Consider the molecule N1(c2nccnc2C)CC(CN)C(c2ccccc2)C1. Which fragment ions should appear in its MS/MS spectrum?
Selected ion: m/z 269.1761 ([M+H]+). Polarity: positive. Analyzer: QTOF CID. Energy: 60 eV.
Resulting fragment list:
77.039 | 42; 91.055 | 1000; 93.046 | 291; 103.055 | 45; 115.055 | 329; 116.062 | 173; 122.072 | 49; 127.054 | 75; 128.062 | 308; 134.072 | 122; 144.081 | 53; 210.104 | 41
CCS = 164.9
